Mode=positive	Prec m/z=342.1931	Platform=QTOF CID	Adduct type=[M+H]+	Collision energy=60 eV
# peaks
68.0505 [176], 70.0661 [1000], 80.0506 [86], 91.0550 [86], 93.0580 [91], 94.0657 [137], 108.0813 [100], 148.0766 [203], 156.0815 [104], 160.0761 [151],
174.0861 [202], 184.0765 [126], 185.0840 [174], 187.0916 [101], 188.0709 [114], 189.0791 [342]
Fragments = 189.0791 C9H9N4O+; 148.0766 C9H10NO+; 70.0661 C4H8N+
Formula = C18H23N5O2
Rdbe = 10
Smiles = Cc1cc(C)c2c(c1)N(C(=O)c1nnn(C3CCNC3)c1C)CCO2
Name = 6,8-dimethyl-4-[5-methyl-1-(pyrrolidin-3-yl)-1H-1,2,3-triazole-4-carbonyl]-3,4-dihydro-2H-1,4-benzoxazine
